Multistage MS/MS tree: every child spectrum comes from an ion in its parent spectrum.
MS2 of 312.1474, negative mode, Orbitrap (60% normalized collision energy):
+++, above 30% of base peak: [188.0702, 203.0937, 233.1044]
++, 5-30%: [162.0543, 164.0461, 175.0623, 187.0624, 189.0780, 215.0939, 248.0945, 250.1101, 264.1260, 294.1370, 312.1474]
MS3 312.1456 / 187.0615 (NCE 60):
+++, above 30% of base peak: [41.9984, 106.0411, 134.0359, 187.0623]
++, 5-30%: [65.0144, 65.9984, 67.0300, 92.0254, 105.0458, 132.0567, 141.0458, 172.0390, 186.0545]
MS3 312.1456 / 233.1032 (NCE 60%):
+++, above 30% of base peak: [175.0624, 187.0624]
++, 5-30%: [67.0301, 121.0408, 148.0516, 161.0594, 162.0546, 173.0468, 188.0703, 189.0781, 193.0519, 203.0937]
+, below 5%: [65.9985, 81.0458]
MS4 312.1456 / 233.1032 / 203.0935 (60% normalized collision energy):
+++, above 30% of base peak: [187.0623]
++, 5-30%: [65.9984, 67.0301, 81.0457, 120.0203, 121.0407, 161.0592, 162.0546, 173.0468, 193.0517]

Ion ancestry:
C16H18N5O2-, minus C7H11NO gives C9H7N4O-
C16H18N5O2-, minus C5H5N gives C11H13N4O2-, minus CH2O gives C10H11N4O-
1. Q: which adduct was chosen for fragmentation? [M-H]-
2. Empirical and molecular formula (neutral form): C16H19N5O2
3. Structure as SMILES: Cc1nc(N2CCOCC2)nc(C)c1NC(=O)c1ccncc1
